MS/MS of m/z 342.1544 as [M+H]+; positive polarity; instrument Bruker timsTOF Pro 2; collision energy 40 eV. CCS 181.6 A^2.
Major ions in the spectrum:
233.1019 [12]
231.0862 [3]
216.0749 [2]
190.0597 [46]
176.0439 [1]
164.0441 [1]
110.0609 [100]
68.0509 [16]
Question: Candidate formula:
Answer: C15H18F3N5O
Question: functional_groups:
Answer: tertiary amine; piperazine; pyrimidine; trifluoromethyl
Question: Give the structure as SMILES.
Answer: Cc1noc(C)c1CN1CCN(c2nccc(C(F)(F)F)n2)CC1
